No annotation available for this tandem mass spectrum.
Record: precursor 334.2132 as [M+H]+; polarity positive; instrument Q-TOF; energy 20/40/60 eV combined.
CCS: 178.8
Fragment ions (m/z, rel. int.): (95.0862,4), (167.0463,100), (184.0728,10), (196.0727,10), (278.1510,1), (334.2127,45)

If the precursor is [M+H]+, then M = 334.2132 - 1.0073 = 333.2059 Da.
Accurate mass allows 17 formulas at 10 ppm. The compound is C18H27N3O3 (+2.0 ppm, 7 rings plus double bonds).
Which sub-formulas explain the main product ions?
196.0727 C8H10N3O3+, loss of C10H18
184.0728 C7H10N3O3+, loss of C11H18
167.0463 C7H7N2O3+, loss of C11H21N
95.0862 C7H11+, loss of C11H17N3O3
Rough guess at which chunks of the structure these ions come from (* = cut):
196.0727 *CN(*)C(=O)c1c(OC)ncnc1OC
184.0728 *N(*)C(=O)c1c(OC)ncnc1OC
167.0463 *C(=O)c1c(OC)ncnc1OC
95.0862 *CC1(*)CCCCC1
The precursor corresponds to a C18H27N3O3 species with structure COc1ncnc(OC)c1C(=O)N1CC2(CCCCC2)C1C(C)C.
